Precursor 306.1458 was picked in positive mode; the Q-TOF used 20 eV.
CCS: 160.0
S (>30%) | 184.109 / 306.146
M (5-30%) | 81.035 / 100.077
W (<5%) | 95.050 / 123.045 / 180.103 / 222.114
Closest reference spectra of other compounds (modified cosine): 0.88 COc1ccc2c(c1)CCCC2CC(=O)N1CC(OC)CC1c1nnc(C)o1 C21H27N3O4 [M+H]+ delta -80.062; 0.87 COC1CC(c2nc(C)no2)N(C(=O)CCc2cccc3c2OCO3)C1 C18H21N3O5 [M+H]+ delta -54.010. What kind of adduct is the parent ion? [M+H]+. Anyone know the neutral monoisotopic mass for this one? 305.1376. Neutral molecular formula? C15H19N3O4. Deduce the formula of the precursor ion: C15H20N3O4+. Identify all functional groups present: amide; morpholine; furan. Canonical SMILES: Cc1noc(C2CN(C(=O)CCc3ccco3)CC(C)O2)n1. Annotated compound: 3-(furan-2-yl)-1-[(2R,6R)-2-methyl-6-(3-methyl-1,2,4-oxadiazol-5-yl)morpholin-4-yl]propan-1-one.
